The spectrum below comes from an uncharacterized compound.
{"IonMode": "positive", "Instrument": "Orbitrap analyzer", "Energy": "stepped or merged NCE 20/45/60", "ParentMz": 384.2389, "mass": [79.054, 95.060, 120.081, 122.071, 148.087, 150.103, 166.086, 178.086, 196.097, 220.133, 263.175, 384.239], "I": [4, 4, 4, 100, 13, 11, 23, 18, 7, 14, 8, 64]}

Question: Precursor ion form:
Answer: [M+H]+
Question: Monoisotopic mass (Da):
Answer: 383.2321
Question: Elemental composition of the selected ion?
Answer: C21H30N5O2+
Question: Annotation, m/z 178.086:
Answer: C10H12NO2+
Question: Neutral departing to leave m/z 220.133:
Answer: C8H12N4
Question: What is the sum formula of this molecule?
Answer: C21H29N5O2
Question: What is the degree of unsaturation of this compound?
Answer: 10
Question: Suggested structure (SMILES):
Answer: O=C1C2C3CCC(C3)C2C(=O)N1CCCCN1CCN(c2ncccn2)CC1
Question: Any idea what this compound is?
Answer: Tandospirone
